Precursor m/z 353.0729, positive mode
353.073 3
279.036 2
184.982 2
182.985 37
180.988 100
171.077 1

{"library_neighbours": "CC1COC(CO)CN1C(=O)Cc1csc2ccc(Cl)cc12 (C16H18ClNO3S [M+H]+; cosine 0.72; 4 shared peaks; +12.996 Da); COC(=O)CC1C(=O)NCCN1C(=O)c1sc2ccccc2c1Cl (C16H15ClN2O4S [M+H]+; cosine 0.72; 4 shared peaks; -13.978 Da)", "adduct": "[M+H]+", "candidate_formulas": "C16H17ClN2O3S (+2.2 ppm), C12H10F2N8OS (-2.9 ppm), C14H14ClFN6S (-4.8 ppm); 138 CHNOPSFCl formulas within 10 ppm", "formula": "C16H17ClN2O3S", "fragments": "180.988 C9H6ClS+", "groups": "ester; lactam; methoxy; tertiary amine; benzene ring; piperazine; thiophene", "name": "methyl 2-{1-[(3-chloro-1-benzothiophen-2-yl)methyl]-3-oxopiperazin-2-yl}acetate", "smiles": "COC(=O)CC1C(=O)NCCN1Cc1sc2ccccc2c1Cl", "instrument": "Bruker timsTOF Pro 2", "collision_energy": "20 eV", "ccs": "176.0"}
